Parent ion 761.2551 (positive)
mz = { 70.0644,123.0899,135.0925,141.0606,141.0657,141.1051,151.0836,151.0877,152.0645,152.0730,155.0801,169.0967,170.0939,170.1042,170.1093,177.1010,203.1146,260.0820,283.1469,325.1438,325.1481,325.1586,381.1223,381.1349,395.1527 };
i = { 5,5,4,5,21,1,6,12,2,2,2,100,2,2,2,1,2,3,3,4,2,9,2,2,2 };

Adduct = [2M+H]+
Neutral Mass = 380.1251
Formula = C17H21ClN4O4
Rdbe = 9
Groups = amide; methoxy; primary amine; benzene ring; pyrrolidine; aryl chloride
Smiles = COc1cc(-c2noc(CCC(=O)N3CCC(N)C3)n2)cc(Cl)c1OC
Instrument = Bruker timsTOF Pro 2
Collision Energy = 60 eV
Ccs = 254.4
